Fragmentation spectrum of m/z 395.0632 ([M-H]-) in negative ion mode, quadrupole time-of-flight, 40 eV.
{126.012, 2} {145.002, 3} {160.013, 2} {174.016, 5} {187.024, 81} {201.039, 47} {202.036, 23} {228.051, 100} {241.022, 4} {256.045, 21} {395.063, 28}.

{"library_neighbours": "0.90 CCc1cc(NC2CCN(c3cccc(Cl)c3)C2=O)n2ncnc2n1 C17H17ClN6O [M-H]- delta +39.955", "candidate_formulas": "C16H12ClF3N6O (-2.1 ppm), C10H20Cl2F2N6O2S (-2.2 ppm), C12H13N8O6P (+2.3 ppm); 221 CHNOPSFCl formulas within 10 ppm", "formula": "C16H12ClF3N6O", "precursor_ion": "C16H11ClF3N6O-", "smiles": "O=C1C(Nc2cc(C(F)(F)F)nc3ncnn23)CCN1c1ccc(Cl)cc1"}
